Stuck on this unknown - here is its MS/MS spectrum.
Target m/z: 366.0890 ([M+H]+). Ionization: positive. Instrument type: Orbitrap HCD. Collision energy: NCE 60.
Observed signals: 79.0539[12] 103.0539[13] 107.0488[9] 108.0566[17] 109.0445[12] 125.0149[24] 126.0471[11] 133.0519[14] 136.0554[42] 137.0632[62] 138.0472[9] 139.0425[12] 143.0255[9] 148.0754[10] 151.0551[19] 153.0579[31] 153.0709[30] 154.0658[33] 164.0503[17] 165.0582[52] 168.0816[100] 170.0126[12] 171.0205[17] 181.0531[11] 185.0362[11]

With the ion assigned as [M+H]+, the free molecule has mass 366.0890 - 1.0073 = 365.0817.
Elemental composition C18H17ClFNO4 (-3.5 ppm, RDBE 10), picked from 63 formulas within 5 ppm.
Given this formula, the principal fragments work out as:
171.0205 C8H8ClO2+, loss of C10H10FNO2
168.0816 C9H11FNO+, loss of C9H7ClO3
165.0582 C9H8FNO+, loss of C9H10ClO3
164.0503 C9H7FNO+, loss of C9H11ClO3
154.0658 C8H9FNO+, loss of C10H9ClO3
153.0579 C8H8FNO+, loss of C10H10ClO3
137.0632 C8H8FN+, loss of C10H10ClO4
136.0554 C8H7FN+, loss of C10H11ClO4
125.0149 C7H6Cl+, loss of C11H12FNO4; chlorobenzyl
Substructures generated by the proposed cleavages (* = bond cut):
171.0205 *Cc1cc(Cl)cc(OC)c1O*
154.0658 *CN(*)c1ccc(OC)c(F)c1
153.0579 *CN(*)c1ccc(OC)c(F)c1
Formula C18H17ClFNO4 - structure COc1cc(Cl)cc2c1OC(C)C(=O)N(c1ccc(OC)c(F)c1)C2.
